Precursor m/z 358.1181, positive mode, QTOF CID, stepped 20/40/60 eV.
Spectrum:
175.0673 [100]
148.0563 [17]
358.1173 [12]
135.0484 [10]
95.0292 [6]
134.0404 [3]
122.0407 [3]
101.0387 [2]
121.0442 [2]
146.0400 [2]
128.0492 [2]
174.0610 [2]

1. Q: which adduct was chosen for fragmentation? [M+H]+
2. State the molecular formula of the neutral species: C16H15F4N3O2
3. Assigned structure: O=C(O)C1CN(Cc2ccn(-c3ccc(F)cc3)n2)CC1C(F)(F)F
